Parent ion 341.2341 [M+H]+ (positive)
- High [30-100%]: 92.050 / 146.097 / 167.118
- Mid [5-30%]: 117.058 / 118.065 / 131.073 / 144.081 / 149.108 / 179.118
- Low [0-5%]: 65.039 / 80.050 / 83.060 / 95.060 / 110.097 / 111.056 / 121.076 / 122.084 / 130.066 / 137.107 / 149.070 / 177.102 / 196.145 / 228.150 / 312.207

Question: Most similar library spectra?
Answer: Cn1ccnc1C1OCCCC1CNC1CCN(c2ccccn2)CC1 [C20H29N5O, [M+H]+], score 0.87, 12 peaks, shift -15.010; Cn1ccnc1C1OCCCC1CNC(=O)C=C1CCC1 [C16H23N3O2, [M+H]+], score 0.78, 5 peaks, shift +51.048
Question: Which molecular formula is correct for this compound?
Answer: C20H28N4O
Question: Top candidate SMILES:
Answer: Cn1ccnc1C1OCCCC1CNC(c1cccnc1)C1CCC1
Question: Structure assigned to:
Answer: [cyclobutyl(pyridin-3-yl)methyl]({[(2R,3S)-2-(1-methyl-1H-imidazol-2-yl)oxan-3-yl]methyl})amine
Question: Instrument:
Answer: Bruker timsTOF Pro 2
Question: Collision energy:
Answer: 40 eV
Question: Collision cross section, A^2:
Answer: 182.8
